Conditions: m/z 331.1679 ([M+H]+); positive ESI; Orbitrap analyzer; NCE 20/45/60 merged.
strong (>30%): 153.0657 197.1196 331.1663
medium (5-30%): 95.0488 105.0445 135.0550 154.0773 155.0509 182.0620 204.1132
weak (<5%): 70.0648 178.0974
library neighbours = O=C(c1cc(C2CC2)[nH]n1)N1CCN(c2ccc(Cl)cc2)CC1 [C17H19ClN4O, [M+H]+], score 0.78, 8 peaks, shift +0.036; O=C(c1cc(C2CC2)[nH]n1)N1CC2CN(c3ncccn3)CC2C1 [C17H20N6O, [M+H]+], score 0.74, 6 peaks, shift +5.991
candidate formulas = C16H19FN6O (+0.6 ppm), C9H27N6O3PS (+1.0 ppm), C13H28F2N2OS2 (-1.5 ppm), C15H23F5O2 (-3.6 ppm); 25 CHNOPSFCl formulas within 5 ppm
formula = C16H19FN6O
precursor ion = C16H20FN6O+
smiles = C1CN(c2ncnc(C)c2F)CCN1C(=O)c1cc(C2CC2)[nH]n1
